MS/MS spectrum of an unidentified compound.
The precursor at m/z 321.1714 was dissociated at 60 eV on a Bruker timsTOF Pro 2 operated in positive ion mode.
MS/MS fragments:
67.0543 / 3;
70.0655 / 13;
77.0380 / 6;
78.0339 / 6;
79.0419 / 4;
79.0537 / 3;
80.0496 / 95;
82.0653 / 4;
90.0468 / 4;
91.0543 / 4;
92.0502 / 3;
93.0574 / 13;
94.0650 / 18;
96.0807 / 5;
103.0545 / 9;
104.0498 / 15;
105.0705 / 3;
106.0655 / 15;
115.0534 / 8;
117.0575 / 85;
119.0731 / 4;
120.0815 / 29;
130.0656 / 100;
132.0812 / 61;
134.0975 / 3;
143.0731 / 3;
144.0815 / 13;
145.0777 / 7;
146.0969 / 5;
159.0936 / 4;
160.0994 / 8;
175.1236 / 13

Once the [M+H]+ adduct is accounted for, M = 321.1714 - 1.0073 = 320.1641 Da.
Mass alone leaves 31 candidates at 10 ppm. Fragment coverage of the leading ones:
C19H20N4O +1.3 ppm, 99%
C16H21FN4O2 -2.3 ppm, 100%
C12H17FN10 +6.1 ppm, 100%
Fragments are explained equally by C19H20N4O and C12H17FN10; identified formula C19H20N4O (+1.3 ppm, RDBE 12).
Candidate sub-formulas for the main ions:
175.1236 C11H15N2+, loss of C8H6N2O
132.0812 C9H10N+, loss of C10H11N3O
130.0656 C9H8N+, loss of C10H13N3O
120.0815 C8H10N+, loss of C11H11N3O
117.0575 C8H7N+, loss of C11H14N3O
106.0655 C7H8N+, loss of C12H13N3O
104.0498 C7H6N+, loss of C12H15N3O
94.0650 C6H8N+, loss of C13H13N3O
80.0496 C5H6N+, loss of C14H15N3O
Q: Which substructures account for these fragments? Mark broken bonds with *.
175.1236 *CN1CCC(c2ccncc2)CC1
104.0498 *c1ccc(C#N)cc1
80.0496 *c1ccncc1
Note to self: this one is N#Cc1ccc(NC(=O)CN2CCC(c3ccncc3)CC2)cc1, C19H20N4O.
